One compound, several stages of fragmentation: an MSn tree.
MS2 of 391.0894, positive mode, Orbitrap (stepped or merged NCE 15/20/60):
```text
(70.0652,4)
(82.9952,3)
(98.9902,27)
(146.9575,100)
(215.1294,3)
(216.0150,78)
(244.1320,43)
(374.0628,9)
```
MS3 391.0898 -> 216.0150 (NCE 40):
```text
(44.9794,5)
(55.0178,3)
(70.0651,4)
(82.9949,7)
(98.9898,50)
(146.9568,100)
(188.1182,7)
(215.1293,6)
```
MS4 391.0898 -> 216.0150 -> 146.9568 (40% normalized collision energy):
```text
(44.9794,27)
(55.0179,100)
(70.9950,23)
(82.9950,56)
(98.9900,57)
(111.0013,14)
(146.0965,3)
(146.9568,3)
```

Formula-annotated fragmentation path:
C17H19N4O3S2+ -(C9H9N3O)-> C8H10NO2S2+ -(C4H7N)-> C4H3O2S2+
Question: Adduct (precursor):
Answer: [M+H]+
Question: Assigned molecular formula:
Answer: C17H18N4O3S2
Question: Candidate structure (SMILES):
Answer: NCc1ccc(-c2noc(C3CCCN3S(=O)(=O)c3cccs3)n2)cc1
